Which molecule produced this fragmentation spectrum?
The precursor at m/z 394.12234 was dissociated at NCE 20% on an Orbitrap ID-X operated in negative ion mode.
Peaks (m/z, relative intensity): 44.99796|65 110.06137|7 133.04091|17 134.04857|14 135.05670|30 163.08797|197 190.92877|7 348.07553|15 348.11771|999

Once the [M+HCOO]- adduct is accounted for, M = 394.12234 - 44.9982 = 349.1241 Da.
Elemental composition C17H17F2N3O3 (+1.0 ppm, RDBE 10), picked from 37 formulas within 5 ppm.
Interpreting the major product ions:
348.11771 C17H16F2N3O3-, loss of formic acid from the adduct (CH2O2)
163.08797 C9H11N2O-, loss of C9H7F2NO4
Which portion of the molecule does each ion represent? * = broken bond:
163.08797 *C(C)n1nc2c(cc1=O)CCC2
What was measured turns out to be CC(C(=O)Nc1cccc(OC(F)F)c1)n1nc2c(cc1=O)CCC2, i.e. C17H17F2N3O3.
